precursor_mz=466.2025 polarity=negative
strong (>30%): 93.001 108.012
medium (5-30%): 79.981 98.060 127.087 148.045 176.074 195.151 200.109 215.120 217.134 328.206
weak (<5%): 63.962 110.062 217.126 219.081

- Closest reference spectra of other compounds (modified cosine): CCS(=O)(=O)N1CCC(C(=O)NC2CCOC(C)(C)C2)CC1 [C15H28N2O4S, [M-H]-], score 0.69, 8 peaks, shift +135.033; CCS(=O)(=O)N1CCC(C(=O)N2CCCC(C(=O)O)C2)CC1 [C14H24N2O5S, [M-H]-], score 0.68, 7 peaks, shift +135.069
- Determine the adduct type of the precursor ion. [M+HCOO]-
- What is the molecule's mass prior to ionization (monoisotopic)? 421.2035
- Proposed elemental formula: C21H31N3O4S
- Enter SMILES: CCS(=O)(=O)N1CCC(C(=O)N2CCC(C(=O)NCc3ccccc3)CC2)CC1
- Instrument: Bruker timsTOF Pro 2
- Energy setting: 60 eV
- CCS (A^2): 216.0
